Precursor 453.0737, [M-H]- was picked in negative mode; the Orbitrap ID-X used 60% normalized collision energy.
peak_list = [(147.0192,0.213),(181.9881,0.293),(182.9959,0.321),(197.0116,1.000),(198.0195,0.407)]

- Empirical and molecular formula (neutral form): C19H20Cl2N4O5
- Anyone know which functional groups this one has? methoxy; urea; benzene ring; aryl chloride
- Identify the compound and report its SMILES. COc1cc(C=NNC(=O)NN=Cc2cc(Cl)c(OC)c(OC)c2)cc(Cl)c1OC
